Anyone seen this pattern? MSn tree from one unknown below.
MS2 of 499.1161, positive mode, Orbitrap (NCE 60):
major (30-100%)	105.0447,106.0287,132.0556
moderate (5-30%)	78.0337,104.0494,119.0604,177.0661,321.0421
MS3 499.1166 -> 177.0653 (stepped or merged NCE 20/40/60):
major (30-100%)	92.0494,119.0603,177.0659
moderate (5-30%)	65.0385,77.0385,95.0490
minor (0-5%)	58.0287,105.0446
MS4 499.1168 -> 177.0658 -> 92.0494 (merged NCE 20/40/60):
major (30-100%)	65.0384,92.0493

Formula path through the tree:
C23H18F3N6O2S+ -(C14H9F3N4S)-> C9H9N2O2+ -(C3H3NO2)-> C6H6N+
Precursor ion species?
[M+H]+
What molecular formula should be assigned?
C23H17F3N6O2S
Annotation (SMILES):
O=C(CSc1nnc(-c2ccncc2)n1-c1cccc(C(F)(F)F)c1)NC(=O)Nc1ccccc1
